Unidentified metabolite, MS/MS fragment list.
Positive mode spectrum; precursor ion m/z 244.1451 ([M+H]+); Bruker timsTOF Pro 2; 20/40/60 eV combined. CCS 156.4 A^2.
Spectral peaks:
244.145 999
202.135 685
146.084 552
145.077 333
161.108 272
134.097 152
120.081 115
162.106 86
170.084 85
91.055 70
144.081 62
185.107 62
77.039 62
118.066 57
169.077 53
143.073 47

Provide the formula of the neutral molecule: C14H17N3O. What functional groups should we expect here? amide, benzene ring, pyrazole. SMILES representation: CC(=O)Nc1cc(C)nn1-c1ccc(C)cc1C.
